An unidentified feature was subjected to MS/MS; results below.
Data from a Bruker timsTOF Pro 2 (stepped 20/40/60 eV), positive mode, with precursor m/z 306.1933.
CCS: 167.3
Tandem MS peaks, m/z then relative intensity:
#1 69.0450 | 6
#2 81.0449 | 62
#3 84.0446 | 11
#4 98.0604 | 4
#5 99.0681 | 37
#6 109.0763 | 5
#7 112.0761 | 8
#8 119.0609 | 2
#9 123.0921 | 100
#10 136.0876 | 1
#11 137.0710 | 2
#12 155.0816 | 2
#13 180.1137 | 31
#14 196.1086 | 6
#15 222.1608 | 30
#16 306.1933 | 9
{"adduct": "[M+H]+", "formula": "C15H23N5O2", "smiles": "CC(C)n1nccc1CN1CCOC(C)C1c1nc(C)no1"}
